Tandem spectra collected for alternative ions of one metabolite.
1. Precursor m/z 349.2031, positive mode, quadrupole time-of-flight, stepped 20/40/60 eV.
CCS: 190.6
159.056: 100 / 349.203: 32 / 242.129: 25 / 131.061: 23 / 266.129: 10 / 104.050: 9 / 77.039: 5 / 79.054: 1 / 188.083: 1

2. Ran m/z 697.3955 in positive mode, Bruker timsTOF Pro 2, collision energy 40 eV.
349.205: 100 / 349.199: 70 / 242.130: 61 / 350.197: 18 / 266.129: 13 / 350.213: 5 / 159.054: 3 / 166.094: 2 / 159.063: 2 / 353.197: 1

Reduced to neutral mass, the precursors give 348.1958 from 349.2031 as [M+H]+; 348.1941 from 697.3955 as [2M+H]+.
Formula	C21H24N4O
Fragments	from the [M+H]+ precursor, 242.129 C14H16N3O+, 159.056 C9H7N2O+, 131.061 C8H7N2+, 104.050 C7H6N+, 77.039 C6H5+
Smiles	Cc1ccn2cc(C(=O)N3CCC(Nc4ccccc4C)CC3)nc2c1
